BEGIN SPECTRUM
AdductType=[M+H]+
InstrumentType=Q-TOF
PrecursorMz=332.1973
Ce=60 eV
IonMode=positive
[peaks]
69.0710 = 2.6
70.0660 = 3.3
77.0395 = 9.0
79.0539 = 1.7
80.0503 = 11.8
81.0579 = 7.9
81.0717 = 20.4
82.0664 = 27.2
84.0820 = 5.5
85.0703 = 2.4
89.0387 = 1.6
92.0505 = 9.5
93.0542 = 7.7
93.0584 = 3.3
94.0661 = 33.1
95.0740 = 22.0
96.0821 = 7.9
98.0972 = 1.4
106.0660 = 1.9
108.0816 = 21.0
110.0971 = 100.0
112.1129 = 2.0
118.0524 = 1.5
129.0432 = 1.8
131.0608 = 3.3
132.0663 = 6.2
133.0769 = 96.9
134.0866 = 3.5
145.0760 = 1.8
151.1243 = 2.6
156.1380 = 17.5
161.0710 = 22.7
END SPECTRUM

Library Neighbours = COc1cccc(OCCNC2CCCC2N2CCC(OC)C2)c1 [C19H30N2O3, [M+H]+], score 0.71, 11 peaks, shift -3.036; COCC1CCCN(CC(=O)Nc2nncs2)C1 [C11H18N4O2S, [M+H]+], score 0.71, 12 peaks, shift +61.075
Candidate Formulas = C18H25N3O3 (+1.3 ppm), C13H26ClN7O (+3.9 ppm), C16H22FN7 (-6.2 ppm), C18H25F4N (-6.9 ppm); 24 CHNOPSFCl formulas within 10 ppm
Formula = C18H25N3O3
Fragments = 161.0710 C9H9N2O+, 133.0769 C8H9N2+, 110.0971 C7H12N+, 94.0661 C6H8N+, 82.0664 C5H8N+
Smiles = CCOCC1CCCN(CC(=O)N2CC(=O)Nc3ccccc32)C1
